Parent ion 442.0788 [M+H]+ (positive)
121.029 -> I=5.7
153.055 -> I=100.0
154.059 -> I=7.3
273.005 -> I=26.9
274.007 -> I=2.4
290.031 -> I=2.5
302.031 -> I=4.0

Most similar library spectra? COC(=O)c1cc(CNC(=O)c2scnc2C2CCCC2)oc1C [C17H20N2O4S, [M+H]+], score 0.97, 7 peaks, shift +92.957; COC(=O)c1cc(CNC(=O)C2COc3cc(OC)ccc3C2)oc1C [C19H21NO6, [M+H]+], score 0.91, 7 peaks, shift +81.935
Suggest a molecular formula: C19H15ClF3N3O4
Note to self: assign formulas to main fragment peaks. 302.031 C12H8ClF3N3O+; 273.005 C11H5ClF3N2O+
Loss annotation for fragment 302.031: C7H8O3
What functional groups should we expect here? ester, amide, methoxy, benzene ring, furan, pyrazole, trifluoromethyl
Translate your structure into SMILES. c1(CNC(=O)c2cnn(-c3cccc(Cl)c3)c2C(F)(F)F)cc(C(=O)OC)c(C)o1
Instrument: Bruker timsTOF Pro 2
Which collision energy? 20 eV
Collision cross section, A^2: 204.0
